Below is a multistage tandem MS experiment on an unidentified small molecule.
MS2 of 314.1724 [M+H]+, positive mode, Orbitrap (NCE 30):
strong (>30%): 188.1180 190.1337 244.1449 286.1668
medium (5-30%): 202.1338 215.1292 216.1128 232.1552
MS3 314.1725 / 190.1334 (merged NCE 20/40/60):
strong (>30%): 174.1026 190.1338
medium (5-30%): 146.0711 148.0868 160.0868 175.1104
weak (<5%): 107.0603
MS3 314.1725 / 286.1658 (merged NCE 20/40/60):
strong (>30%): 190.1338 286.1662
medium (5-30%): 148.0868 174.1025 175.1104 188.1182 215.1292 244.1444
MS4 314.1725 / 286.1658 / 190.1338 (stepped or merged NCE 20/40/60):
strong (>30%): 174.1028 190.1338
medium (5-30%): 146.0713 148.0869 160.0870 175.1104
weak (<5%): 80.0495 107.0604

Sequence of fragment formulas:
C15H20N7O+, minus C4H4N4O gives C11H16N3+
C15H20N7O+, minus N2 gives C15H20N5O+, minus C4H4N2O gives C11H16N3+
{"formula": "C15H19N7O", "smiles": "C(CC(=O)Nc1ccc2c(c1)nc(C(C)C)n2C)n1cnnn1"}
